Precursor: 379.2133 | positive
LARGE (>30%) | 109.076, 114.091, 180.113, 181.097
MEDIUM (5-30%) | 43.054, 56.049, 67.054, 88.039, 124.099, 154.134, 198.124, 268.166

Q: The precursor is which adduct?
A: [M+H]+
Q: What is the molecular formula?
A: C19H27FN4O3
Q: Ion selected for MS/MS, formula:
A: C19H28FN4O3+
Q: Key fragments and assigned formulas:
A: 268.166 C13H22N3O3+, 181.097 C9H13N2O2+, 180.113 C9H14N3O+, 114.091 C6H12NO+, 109.076 C6H9N2+
Q: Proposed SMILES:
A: C1(C(=O)NCCNC(=O)C(C)C)CCCN(C(=O)Nc2ccccc2F)C1
Q: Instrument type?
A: Orbitrap ID-X, MSn scans merged into one pseudo-MS2
Q: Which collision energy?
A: NCE 20/30/40/60 merged
